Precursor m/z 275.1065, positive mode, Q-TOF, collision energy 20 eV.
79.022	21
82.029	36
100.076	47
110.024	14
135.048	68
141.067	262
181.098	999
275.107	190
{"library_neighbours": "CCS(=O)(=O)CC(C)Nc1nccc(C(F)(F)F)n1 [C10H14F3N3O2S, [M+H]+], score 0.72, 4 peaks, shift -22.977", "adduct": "[M+H]+", "candidate_formulas": "C11H18N2O4S (+1.8 ppm), C16H15FO3 (-4.7 ppm), C15H10N6 (+9.2 ppm); 37 CHNOPSFCl formulas within 10 ppm", "formula": "C11H18N2O4S", "fragments": "181.098 C9H13N2O2+; 141.067 C6H9N2O2+; 135.048 C5H11O2S+; 100.076 C5H10NO+; 82.029 C4H4NO+", "groups": "amide, sulfone", "smiles": "CCS(=O)(=O)CC(C)N(C)C(=O)c1cc(C)no1"}
